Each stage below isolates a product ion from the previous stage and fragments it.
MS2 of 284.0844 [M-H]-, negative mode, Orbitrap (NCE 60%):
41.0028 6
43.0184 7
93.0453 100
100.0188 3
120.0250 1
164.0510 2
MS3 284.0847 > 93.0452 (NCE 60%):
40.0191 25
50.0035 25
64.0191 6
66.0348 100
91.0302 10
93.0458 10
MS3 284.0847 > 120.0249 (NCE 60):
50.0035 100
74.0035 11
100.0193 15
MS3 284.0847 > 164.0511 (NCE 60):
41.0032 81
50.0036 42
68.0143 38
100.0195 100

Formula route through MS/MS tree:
C15H11FN3O2- -(C10H6FNO2)-> C5H5N2-
C15H11FN3O2- -(C8H8N2O2)-> C7H3FN-
1. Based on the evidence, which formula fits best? C15H12FN3O2
2. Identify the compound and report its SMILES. C(=O)(Nc1cccnc1)C1CC(c2ccc(F)cc2)=NO1
